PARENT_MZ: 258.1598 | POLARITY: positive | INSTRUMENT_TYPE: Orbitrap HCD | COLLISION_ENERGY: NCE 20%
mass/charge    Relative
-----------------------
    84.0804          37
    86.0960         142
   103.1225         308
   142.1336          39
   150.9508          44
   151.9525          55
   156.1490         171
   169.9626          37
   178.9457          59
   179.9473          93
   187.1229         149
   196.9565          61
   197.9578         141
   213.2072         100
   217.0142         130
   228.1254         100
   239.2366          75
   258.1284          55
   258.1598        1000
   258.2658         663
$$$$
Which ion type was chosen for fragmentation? [M+H-H2O]+
What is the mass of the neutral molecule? 275.1634
Which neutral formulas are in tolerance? C15H21N3O2 (-1.0 ppm), C10H22ClN7 (+2.1 ppm), C8H21N9S (-3.5 ppm), C10H21F4N3O (+3.7 ppm), C8H18FN9O (+4.6 ppm)
Formula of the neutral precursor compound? C15H21N3O2
